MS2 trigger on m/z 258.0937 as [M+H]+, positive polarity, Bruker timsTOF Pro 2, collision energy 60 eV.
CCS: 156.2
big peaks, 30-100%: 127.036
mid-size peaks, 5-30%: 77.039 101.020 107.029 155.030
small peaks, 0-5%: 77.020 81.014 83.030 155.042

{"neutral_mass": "257.0863", "precursor_ion": "C12H14F2NO3+", "fragments": "155.030 C8H5F2O+, 127.036 C7H5F2+, 107.029 C7H4F+, 77.039 C6H5+", "diagnostic_ions": "77.039 = phenyl", "formula": "C12H13F2NO3", "rdbe": "6", "groups": "carboxylic acid; amide; benzene ring", "smiles": "CN(CCC(=O)O)C(=O)c1ccc(C(F)F)cc1"}
